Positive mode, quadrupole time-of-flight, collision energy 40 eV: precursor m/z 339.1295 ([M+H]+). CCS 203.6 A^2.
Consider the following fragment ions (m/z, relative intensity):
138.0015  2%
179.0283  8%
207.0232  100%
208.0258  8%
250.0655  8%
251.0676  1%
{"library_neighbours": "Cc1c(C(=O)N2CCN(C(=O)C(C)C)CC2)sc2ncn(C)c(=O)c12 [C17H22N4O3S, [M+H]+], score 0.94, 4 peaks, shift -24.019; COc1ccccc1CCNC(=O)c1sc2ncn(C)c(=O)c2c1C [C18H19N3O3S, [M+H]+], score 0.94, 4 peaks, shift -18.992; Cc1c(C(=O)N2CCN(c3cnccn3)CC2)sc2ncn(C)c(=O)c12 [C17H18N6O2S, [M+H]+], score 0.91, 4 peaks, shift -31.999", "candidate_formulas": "C13H22O10 (+2.7 ppm), C15H19FN4O2S (+2.8 ppm), C12H23FN4O2S2 (-7.2 ppm), C7H18ClF3N8O2 (+8.5 ppm); 70 CHNOPSFCl formulas within 10 ppm", "formula": "C15H19FN4O2S", "smiles": "Cc1c(C(=O)N2CCNCC(C)(F)C2)sc2ncn(C)c(=O)c12"}
